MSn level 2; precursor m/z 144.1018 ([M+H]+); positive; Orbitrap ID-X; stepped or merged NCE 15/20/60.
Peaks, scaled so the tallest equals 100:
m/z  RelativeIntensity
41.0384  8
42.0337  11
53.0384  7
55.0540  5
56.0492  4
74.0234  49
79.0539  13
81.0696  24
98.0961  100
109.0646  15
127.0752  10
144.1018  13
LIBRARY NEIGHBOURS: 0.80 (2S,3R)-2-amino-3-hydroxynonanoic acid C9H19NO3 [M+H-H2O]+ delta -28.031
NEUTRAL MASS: 143.0946
FORMULA: C7H13NO2
NEUTRAL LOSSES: CH2O2 (formic acid (or H2O + CO)) to 98.0961
CLASS: Carboxylic acids and derivatives
SMILES: CC(C1CC1)C(N)C(=O)O
NAME: C7H13NO2
REPORTED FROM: Amanita castanopsidis
